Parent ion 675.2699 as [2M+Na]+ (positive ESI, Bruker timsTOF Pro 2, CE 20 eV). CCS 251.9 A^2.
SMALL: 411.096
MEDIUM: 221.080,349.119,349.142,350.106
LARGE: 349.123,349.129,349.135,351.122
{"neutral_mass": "326.1397", "formula": "C16H23ClN2O3"}
